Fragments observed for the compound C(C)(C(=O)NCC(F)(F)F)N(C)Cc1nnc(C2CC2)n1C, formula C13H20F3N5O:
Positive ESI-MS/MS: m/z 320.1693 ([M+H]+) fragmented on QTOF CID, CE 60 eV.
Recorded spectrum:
Mass | 67.0419 | 68.0495 | 78.0337 | 82.0652 | 83.0606 | 92.0308 | 95.0609 | 106.0101 | 106.0465 | 112.0372 | 121.0632 | 124.0872 | 126.0167 | 126.0528 | 134.0413 | 134.0716 | 135.0790 | 136.0872
int | 2 | 20 | 4 | 38 | 5 | 48 | 2 | 55 | 6 | 100 | 2 | 34 | 16 | 16 | 4 | 6 | 7 | 21
ion | C4H5N+ | C4H6N+ | C5H4N+ | C5H8N+ | C4H7N2+ | C3H4F2N+ | C5H7N2+ | C3H2F2NO+ | C4H6F2N+ | C3H5F3N+ | - | C6H10N3+ | C3H3F3NO+ | C4H7F3N+ | C5H6F2NO+ | C7H8N3+ | - | C7H10N3+
CCS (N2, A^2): 171.8
